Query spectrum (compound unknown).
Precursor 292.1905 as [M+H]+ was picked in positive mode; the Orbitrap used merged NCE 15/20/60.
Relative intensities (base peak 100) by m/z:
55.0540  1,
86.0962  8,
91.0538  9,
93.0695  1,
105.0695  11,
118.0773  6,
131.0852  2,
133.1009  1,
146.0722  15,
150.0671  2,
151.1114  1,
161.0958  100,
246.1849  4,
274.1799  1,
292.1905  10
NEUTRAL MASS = 291.1834
PRECURSOR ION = C17H26NO3+
FRAGMENTS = 161.0958 C11H13O+; 146.0722 C10H10O+; 86.0962 C5H12N+
DIAGNOSTIC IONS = 86.0962 = leucine/isoleucine immonium
FORMULA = C17H25NO3
RDBE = 6
GROUPS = carboxylic acid; amide; benzene ring
SMILES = CC(C)CC(NC(=O)c1ccc(C(C)(C)C)cc1)C(=O)O
